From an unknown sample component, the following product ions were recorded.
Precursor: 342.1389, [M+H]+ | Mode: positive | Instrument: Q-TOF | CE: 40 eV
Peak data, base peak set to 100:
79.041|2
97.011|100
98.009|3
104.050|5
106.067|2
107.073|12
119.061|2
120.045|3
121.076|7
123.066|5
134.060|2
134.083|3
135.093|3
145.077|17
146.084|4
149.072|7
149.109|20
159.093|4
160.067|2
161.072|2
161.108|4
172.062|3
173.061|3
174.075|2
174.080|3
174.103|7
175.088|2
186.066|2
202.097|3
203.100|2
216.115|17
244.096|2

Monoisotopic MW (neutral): 341.1310. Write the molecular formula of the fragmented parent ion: C17H20N5OS+. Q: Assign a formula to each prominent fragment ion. 149.109 C9H13N2+; 149.072 C8H9N2O+; 145.077 C9H9N2+; 123.066 C5H7N4+; 121.076 C7H9N2+; 107.073 C7H9N+; 104.050 C7H6N+; 97.011 C5H5S+. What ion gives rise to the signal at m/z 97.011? C5H5S+. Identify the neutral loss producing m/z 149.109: C8H7N3OS. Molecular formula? C17H19N5OS. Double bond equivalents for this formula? 11. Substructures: amide, pyridine, thiophene. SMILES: CCN(C(=O)c1cn(Cc2cccs2)nn1)C(C)c1ccncc1.
